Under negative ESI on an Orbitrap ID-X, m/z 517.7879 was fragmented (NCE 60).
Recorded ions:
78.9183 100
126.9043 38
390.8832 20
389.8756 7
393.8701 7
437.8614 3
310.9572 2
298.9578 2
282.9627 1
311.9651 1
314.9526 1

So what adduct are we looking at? [M-H]-. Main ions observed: 390.8832 C15H7Br2NO2-, 126.9043 I-, 78.9183 Br-. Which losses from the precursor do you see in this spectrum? I (an iodine radical) to 390.8832. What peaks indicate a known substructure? 126.9043 = iodide, 78.9183 = bromide. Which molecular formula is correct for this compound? C15H8Br2INO2. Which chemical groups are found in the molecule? lactam; phenol; benzene ring; aryl bromide. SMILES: O=C1Nc2ccc(I)cc2C1=Cc1cc(Br)c(O)c(Br)c1.
